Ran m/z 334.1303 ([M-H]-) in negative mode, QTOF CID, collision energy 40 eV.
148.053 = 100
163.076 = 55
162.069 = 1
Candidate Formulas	C18H25NOS2 (-0.5 ppm), C17H21NO6 (+2.1 ppm), C12H23Cl2N7 (-4.8 ppm), C10H24ClF2N5OS (+5.3 ppm), C15H18FN5O3 (-5.3 ppm); 47 CHNOPSFCl formulas within 10 ppm
Formula	C17H21NO6
Fragments	163.076 C10H11O2-; 148.053 C9H8O2-
Name	4-{2-[2-methoxy-4-(prop-1-en-1-yl)phenoxy]acetyl}morpholine-3-carboxylic acid
Smiles	CC=Cc1ccc(OCC(=O)N2CCOCC2C(=O)O)c(OC)c1
